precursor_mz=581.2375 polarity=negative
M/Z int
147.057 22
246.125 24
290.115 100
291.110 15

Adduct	[2M-H]-
Formula	C14H17N3O4
Fragments	290.115 C14H16N3O4-; 246.125 C13H16N3O2-; 147.057 C8H7N2O-
Smiles	CC(C)C(NC(=O)c1ccc2[nH]c(=O)n(C)c2c1)C(=O)O
Instrument	Bruker timsTOF Pro 2
Collision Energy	stepped 20/40/60 eV
Ccs	243.1
